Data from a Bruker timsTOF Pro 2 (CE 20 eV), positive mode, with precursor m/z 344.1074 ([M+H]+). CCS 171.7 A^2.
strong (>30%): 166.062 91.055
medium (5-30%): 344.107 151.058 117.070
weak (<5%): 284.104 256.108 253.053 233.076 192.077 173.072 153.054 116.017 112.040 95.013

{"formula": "C17H17N3O3S", "smiles": "CC(SCc1ccccc1)C(=O)NCc1noc(-c2ccco2)n1", "name": "2-(benzylsulfanyl)-N-{[5-(furan-2-yl)-1,2,4-oxadiazol-3-yl]methyl}propanamide"}
